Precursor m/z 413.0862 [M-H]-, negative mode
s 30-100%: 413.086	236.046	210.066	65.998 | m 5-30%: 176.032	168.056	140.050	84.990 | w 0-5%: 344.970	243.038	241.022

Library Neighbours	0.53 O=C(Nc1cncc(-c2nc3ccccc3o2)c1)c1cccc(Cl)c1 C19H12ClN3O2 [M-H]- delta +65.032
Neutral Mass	414.0940
Formula	C20H13F3N4O3
Fragments	236.046 C13H6N3O2-; 210.066 C12H8N3O-; 65.998 C3NO-
Smiles	O=C(Cc1nnc(-c2ccc3ncccc3c2)o1)Nc1ccc(OC(F)(F)F)cc1
Instrument	Orbitrap ID-X
Collision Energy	stepped or merged NCE 20/30/60
